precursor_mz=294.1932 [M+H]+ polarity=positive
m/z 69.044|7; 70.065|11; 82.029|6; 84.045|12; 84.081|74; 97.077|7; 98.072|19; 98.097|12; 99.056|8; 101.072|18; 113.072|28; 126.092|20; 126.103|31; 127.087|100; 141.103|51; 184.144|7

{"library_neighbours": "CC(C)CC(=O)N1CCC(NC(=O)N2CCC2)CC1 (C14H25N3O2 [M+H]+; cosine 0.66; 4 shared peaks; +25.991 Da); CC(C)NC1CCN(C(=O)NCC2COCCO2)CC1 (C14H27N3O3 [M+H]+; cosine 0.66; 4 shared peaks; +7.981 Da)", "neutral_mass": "293.1852", "candidate_formulas": "C14H23N5O2 (+2.6 ppm), C13H28ClN3O2 (-3.7 ppm), C9H21F2N9 (-9.8 ppm); 9 CHNOPSFCl formulas within 10 ppm", "formula": "C14H23N5O2", "groups": "amide; urea; imidazole", "smiles": "CC(=O)N1CCCN(C(=O)NC(C)Cn2ccnc2)CC1", "instrument": "Bruker timsTOF Pro 2", "collision_energy": "60 eV", "ccs": "160.6"}
